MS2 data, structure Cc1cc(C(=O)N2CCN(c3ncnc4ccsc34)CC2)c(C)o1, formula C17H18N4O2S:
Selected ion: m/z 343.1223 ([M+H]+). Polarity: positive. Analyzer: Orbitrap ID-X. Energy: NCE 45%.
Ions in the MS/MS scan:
major (> 30 %): [123.0438 [C7H7O2+] 192.1019 [C11H14NO2+]]
moderate (5–30 %): [70.0648 [C4H8N+] 178.0433 [C8H8N3S+]]
minor (≤ 5 %): [81.0332 [C5H5O+] 221.0860 [C10H13N4S+] 121.0648 149.0595 [C9H9O2+]]
